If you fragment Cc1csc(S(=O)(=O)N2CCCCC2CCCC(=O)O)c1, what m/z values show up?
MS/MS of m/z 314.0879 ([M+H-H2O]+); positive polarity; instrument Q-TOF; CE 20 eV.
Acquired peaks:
        MZ norm. int. assignment
================================
   97.0115          2     C5H5S+
  113.0066          7
  152.1079         21   C9H14NO+
  160.9729        100  C5H5O2S2+
  314.0889         76 C14H20NO3S2+
CCS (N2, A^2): 167.8
